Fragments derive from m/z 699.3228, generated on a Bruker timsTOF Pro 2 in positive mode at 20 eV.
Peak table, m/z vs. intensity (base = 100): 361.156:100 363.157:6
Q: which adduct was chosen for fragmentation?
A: [2M+Na]+
Q: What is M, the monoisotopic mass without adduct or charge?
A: 338.1664
Q: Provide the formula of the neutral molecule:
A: C17H26N2O3S
Q: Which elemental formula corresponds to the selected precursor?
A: C34H52N4NaO6S2+
